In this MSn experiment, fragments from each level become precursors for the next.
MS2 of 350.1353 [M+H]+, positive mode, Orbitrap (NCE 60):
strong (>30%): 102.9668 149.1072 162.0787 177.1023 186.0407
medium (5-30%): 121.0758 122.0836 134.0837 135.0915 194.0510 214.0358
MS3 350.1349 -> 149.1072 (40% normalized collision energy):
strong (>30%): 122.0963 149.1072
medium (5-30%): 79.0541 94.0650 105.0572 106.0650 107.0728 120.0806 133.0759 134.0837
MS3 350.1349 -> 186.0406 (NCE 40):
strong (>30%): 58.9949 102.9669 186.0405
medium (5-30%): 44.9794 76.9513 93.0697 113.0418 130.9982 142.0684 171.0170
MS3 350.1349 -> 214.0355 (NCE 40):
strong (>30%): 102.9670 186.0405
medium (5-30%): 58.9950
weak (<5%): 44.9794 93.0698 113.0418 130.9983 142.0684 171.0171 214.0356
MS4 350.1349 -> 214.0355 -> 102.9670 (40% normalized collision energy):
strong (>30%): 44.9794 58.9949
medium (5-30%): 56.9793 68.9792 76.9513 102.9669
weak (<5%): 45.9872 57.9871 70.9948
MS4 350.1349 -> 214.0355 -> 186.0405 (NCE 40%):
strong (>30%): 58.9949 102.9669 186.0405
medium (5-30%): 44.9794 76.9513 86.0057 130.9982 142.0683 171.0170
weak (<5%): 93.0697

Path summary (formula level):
C17H24N3OS2+ -(C8H11NOS2)-> C9H13N2+
C17H24N3OS2+ -(C9H12N2O)-> C8H12NS2+
C17H24N3OS2+ -(C8H12N2)-> C9H12NOS2+ -(CO)-> C8H12NS2+
Candidate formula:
C17H23N3OS2
Structure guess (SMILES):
CN(C)c1ccc(NC(=O)CSc2nc(C(C)(C)C)cs2)cc1
